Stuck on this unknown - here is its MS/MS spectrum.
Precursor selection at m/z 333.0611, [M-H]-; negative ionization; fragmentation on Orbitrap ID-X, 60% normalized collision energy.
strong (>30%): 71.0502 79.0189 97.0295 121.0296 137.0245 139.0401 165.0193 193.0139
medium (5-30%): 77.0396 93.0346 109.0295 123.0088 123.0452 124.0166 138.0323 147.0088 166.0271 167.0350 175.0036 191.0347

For [M-H]- the neutral molecule weighs 333.0611 + 1.0073 = 334.0684.
Within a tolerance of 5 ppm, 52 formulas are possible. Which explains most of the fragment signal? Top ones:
C14H16F2O5S -0.8 ppm, 100%
C11H15ClN4O6 +1.1 ppm, 98%
C16H14O8 -1.5 ppm, 100%
C10H15N4O7P +1.6 ppm, 100%
Coverage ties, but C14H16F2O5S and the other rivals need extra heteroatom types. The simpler C16H14O8 is right (-1.5 ppm; RDBE 10).
With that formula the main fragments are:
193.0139 C9H5O5-, loss of C7H8O3
165.0193 C8H5O4-, loss of C8H8O4
139.0401 C7H7O3-, loss of C9H6O5
137.0245 C7H5O3-, loss of C9H8O5
121.0296 C7H5O2-, loss of C9H8O6
97.0295 C5H5O2-, loss of C11H8O6
79.0189 C5H3O-, loss of C11H10O7
Substructure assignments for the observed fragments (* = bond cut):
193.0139 *c1c(O)cc2c(c1O)C(=O)C(O)C(*)O2
165.0193 *Oc1cc(O)c(C)c(O)c1C(*)=O
121.0296 *c1cc(O)c(C)c(O)c1*
Compound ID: Cedrin; molecular formula C16H14O8; SMILES Cc1c(O)cc2c(c1O)C(=O)C(O)C(c1cc(O)c(O)c(O)c1)O2
Can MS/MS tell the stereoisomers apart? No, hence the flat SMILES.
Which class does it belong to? Flavonoids / Flavans
